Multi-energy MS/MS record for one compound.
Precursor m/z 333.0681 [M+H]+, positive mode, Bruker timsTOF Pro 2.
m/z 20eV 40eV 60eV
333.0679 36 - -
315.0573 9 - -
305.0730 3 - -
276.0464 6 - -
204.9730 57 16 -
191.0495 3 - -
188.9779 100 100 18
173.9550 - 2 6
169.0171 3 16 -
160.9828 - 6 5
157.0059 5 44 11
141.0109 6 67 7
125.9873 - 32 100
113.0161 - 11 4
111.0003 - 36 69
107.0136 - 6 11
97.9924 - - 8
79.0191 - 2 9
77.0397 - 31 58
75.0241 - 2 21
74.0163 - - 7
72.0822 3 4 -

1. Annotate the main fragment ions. 204.9730 C7H6ClO3S+, 188.9779 C7H6ClO2S+, 157.0059 C5H5N2O2S+, 141.0109 C7H6ClO+, 111.0003 C6H4Cl+, 77.0397 C6H5+, 75.0241 C6H3+
2. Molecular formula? C13H17ClN2O4S
3. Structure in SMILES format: COc1ccc(S(=O)(=O)NC2C(=O)NCC2(C)C)cc1Cl
